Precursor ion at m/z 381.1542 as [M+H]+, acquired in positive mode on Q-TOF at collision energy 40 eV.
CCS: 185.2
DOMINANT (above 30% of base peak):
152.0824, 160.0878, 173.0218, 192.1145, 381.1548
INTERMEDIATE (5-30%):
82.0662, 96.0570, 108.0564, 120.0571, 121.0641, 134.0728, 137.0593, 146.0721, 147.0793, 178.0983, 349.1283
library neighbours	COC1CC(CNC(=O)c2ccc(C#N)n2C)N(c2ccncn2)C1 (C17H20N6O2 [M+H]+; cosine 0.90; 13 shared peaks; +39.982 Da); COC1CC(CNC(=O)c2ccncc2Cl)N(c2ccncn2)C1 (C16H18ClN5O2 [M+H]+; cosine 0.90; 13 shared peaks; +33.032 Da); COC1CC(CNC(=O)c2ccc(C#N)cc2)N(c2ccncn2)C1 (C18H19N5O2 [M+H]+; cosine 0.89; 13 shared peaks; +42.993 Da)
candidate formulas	C11H19F3N10S (+0.6 ppm), C18H19F3N4O2 (+2.4 ppm), C21H16N8 (-7.5 ppm), C17H27ClF2N2OS (-8.3 ppm), C10H21FN10O3S (-8.8 ppm); 111 CHNOPSFCl formulas within 10 ppm
formula	C18H19F3N4O2
smiles	c1cc(N2CC(OC)CC2CNC(=O)c2cccc(C(F)F)c2F)ncn1
name	3-(difluoromethyl)-2-fluoro-N-{[(2S,4S)-4-methoxy-1-(pyrimidin-4-yl)pyrrolidin-2-yl]methyl}benzamide
